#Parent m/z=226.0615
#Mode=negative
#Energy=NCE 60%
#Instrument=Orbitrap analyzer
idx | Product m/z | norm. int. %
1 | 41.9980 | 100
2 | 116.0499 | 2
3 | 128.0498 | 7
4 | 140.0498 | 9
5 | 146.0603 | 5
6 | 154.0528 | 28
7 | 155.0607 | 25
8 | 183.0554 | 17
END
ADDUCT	[M-H]-
NEUTRAL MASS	227.0695
FORMULA	C12H9N3O2
DIAGNOSTIC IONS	41.9980 = cyanate
SMILES	O=c1[nH]c(O)c(C=C2C=Nc3ccccc32)[nH]1
NAME	5-[(1H-indol-3-yl)methylidene]imidazolidine-2,4-dione
